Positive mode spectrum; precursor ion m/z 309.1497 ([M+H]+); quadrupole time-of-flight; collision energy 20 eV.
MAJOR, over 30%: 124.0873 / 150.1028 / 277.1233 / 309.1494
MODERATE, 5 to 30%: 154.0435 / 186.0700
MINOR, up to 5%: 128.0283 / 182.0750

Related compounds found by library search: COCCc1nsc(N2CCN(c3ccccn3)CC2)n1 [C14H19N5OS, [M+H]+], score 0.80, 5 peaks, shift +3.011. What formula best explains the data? C13H20N6OS. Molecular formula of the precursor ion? C13H21N6OS+. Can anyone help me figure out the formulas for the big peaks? 277.1233 C12H17N6S+, 150.1028 C8H12N3+, 124.0873 C6H10N3+. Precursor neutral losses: CH4O (methanol) to 277.1233. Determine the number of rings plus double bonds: 7. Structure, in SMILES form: COC(C)c1nsc(NC(C)c2nnc3n2CCCC3)n1.
